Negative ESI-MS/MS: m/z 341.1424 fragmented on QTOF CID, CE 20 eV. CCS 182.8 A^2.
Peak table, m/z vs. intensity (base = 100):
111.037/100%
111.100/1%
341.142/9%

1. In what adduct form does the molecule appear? [M-H]-
2. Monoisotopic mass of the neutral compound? 342.1492
3. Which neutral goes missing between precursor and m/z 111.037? C13H14N2O2
4. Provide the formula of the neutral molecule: C18H19FN4O2
5. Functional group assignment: lactam; urea; benzene ring; pyridine; aryl fluoride
6. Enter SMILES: O=C(NCC1CC(=O)N(Cc2ccccc2)C1)Nc1ccncc1F
7. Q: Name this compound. 3-[(1-benzyl-5-oxopyrrolidin-3-yl)methyl]-1-(3-fluoropyridin-4-yl)urea
